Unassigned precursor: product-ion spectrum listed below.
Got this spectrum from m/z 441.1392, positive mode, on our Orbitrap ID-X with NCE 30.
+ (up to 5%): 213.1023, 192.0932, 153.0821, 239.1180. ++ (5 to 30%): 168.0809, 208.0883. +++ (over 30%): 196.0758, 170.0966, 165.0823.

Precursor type [M+H]+; M(neutral) = 441.1392 - 1.0073 = 440.1319 Da.
Candidates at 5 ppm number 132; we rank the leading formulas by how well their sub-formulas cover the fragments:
C22H21FN4O3S +0.2 ppm, 100%
C20H15F3N8O -0.4 ppm, 100%
C15H21N8O6P -0.6 ppm, 100%
Fragments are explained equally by C22H21FN4O3S and C20H15F3N8O; identified formula C22H21FN4O3S (+0.2 ppm, RDBE 14).
Annotated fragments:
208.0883 C10H11FN3O+, loss of C12H11NO2S
196.0758 C13H10NO+, loss of C9H12FN3O2S
170.0966 C12H12N+, loss of C10H10FN3O3S
168.0809 C12H10N+, loss of C10H12FN3O3S
165.0823 C9H10FN2+, loss of C13H12N2O3S
Substructure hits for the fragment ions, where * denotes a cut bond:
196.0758 *C(=O)N(c1ccccc1)c1ccccc1
170.0966 *N(c1ccccc1)c1ccccc1
168.0809 *N(c1ccccc1)c1ccccc1
We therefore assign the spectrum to CN1c2ccc(F)cc2N(CCNC(=O)N(c2ccccc2)c2ccccc2)S1(=O)=O, a compound of formula C22H21FN4O3S.
